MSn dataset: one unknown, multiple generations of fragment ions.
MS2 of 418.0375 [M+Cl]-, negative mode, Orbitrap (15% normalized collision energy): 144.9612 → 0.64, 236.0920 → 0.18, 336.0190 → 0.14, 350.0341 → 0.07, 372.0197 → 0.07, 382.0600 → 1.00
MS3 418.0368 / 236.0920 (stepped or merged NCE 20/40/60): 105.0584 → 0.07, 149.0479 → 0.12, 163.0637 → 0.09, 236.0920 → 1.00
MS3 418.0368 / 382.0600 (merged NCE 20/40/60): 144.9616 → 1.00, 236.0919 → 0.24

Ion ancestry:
C18H19Cl3NO4-, minus C6H5Cl3 gives C12H14NO4-
C18H19Cl3NO4-, minus ClH gives C18H18Cl2NO4-
1. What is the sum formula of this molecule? C18H19Cl2NO4
2. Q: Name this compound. felodipine
3. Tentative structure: CCOC(=O)C1=C(C)NC(C)=C(C(=O)OC)C1c1cccc(Cl)c1Cl
